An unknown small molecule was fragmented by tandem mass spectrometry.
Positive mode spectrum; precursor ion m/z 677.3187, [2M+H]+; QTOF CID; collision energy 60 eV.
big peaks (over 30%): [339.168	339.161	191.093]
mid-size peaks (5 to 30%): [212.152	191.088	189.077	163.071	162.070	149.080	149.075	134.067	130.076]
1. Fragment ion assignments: 191.093 C9H11N4O+; 189.077 C9H9N4O+; 162.070 C10H9FN+; 149.075 C10H10F+
2. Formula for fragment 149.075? C10H10F+
3. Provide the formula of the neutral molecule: C19H19FN4O
4. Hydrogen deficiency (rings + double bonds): 12
5. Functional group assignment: amide; benzene ring; pyridine; imidazole; aryl fluoride
6. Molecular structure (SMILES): Cc1nc2cc(C(=O)N(C)C(c3ccc(F)cc3)C3CC3)cnc2[nH]1
